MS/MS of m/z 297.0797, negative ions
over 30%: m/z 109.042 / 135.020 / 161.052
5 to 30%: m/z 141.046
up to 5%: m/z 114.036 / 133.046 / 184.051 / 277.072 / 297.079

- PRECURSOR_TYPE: [M-H]-
- State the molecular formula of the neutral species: C15H11FN4O2
- Best-matching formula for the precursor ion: C15H10FN4O2-
- Canonical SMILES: O=C(Nc1ncccc1O)c1c[nH]nc1-c1ccccc1F
- Which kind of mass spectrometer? Bruker timsTOF Pro 2
- Which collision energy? 20/40/60 eV combined
- Collision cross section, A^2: 165.8
